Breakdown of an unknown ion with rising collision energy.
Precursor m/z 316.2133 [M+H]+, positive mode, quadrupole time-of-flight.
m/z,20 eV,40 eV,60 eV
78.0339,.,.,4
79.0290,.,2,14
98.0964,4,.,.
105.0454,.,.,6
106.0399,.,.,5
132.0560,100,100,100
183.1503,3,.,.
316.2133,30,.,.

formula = C17H25N5O
smiles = CN(CC1CC1)CC1CN(Cc2cnc3cnccn23)CCO1
